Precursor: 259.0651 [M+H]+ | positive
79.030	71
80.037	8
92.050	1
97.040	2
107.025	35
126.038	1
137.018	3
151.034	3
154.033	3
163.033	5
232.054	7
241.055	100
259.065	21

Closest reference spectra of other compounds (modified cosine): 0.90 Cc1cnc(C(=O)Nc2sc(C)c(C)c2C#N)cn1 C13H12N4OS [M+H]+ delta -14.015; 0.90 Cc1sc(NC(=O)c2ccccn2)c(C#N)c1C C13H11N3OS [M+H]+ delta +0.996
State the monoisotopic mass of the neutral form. 258.0575
Candidate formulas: C13H16Cl2O (0.0 ppm), C12H10N4OS (+1.1 ppm), C7H5F3N8 (-4.3 ppm); 31 CHNOPSFCl formulas within 10 ppm
Elemental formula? C12H10N4OS
Q: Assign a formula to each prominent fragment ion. 241.055 C12H9N4S+, 107.025 C5H3N2O+, 79.030 C4H3N2+
Proposed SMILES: Cc1sc(NC(=O)c2cnccn2)c(C#N)c1C
Instrument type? Bruker timsTOF Pro 2
Which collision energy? stepped 20/40/60 eV
Collision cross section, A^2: 156.6
